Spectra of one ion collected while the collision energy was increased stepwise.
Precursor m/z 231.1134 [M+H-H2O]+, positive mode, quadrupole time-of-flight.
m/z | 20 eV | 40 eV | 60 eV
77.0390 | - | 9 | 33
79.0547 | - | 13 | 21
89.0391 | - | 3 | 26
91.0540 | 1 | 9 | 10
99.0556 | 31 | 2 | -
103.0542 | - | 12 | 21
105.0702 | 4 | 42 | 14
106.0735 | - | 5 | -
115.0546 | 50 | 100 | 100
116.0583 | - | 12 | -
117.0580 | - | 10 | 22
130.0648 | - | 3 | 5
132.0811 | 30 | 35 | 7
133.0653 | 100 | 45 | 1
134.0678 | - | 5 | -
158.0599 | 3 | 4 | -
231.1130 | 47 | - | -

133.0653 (C9H9O+) dominates at low energy and 115.0546 (C9H7+) at high energy.
{"formula": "C13H16N2O3", "smiles": "CNC(=O)CC(=O)NC1c2ccccc2CC1O"}
